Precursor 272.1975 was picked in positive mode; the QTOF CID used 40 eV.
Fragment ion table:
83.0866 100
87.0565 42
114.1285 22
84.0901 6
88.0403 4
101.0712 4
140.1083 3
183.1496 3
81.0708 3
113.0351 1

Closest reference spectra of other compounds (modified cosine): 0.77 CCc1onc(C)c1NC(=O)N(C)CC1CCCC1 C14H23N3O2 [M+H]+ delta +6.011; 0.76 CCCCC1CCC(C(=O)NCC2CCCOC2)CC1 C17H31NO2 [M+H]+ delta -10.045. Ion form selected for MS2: [M+H]+. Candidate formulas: C13H25N3O3 (+2.3 ppm), C11H22FN7 (-6.8 ppm), C13H25F4N (-7.7 ppm). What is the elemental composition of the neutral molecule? C13H25N3O3. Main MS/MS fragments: 114.1285 C7H16N+; 87.0565 C3H7N2O+; 83.0866 C6H11+. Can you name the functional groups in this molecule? urea, carbamate. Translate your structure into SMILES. CCOC(=O)NCCNC(=O)N(C)CC1CCCC1.
